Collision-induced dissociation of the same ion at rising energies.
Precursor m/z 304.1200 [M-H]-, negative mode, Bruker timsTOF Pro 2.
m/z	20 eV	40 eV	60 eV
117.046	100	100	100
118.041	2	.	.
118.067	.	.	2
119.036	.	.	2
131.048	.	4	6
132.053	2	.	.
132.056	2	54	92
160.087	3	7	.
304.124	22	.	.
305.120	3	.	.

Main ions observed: 132.056 C7H6N3-; 117.046 C7H5N2-
Assigned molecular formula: C17H15N5O
Structure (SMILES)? CCn1c(NC(=O)c2n[nH]c3ccccc23)nc2ccccc21
Identify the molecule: N-(1-ethyl-1H-1,3-benzodiazol-2-yl)-1H-indazole-3-carboxamide
